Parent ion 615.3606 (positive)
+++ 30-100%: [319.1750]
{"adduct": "[2M+Na]+", "formula": "C14H24N4O3", "instrument": "Bruker timsTOF Pro 2", "collision_energy": "20 eV", "ccs": "265.8"}
